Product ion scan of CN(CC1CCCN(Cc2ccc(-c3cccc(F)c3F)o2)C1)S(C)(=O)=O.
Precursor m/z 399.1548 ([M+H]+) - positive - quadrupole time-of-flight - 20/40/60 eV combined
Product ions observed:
mass       I          annotation
115.0546   23
141.0151   44
145.0451   89         C10H6F+
164.0437   87         C10H6F2+
165.0511   37         C10H7F2+
193.0466   1000       C11H7F2O+
399.1553   41         C19H25F2N2O3S+
